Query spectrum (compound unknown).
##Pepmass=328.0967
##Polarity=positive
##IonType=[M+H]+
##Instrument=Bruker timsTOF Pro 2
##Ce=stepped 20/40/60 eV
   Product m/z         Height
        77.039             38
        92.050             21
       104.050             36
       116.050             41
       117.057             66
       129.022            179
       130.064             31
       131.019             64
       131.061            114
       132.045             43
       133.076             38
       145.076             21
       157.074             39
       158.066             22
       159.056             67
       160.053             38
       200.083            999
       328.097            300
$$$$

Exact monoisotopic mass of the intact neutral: 327.0887. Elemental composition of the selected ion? C16H15ClN5O+. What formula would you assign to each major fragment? 200.083 C11H10N3O+; 129.022 C5H6ClN2+; 77.039 C6H5+. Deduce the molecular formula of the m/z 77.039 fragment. C6H5+. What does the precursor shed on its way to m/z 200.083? C5H5ClN2. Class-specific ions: 77.039 = phenyl. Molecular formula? C16H14ClN5O. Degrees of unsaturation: 12. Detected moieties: amide; benzene ring; pyrazole; pyrimidine; aryl chloride. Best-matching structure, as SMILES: Cc1cc(NC(=O)c2nc(C)ncc2Cl)n(-c2ccccc2)n1.
